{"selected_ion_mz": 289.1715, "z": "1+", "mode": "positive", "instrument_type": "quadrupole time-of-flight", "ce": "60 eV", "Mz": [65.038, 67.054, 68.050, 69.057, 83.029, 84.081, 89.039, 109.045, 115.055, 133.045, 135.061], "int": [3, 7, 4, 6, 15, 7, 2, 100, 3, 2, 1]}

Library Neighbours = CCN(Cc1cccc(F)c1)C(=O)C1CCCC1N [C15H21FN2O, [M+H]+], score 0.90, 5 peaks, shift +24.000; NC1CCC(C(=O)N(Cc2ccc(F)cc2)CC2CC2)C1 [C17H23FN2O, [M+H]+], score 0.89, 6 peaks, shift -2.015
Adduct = [M+H-H2O]+
Formula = C17H23FN2O2
Fragments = 109.045 C7H6F+; 84.081 C5H10N+; 69.057 C4H7N+; 68.050 C4H6N+; 67.054 C5H7+
Diagnostic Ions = 109.045 = fluorobenzyl
Smiles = O=C(NCC(O)C1CC1)NCC1(c2ccc(F)cc2)CCC1
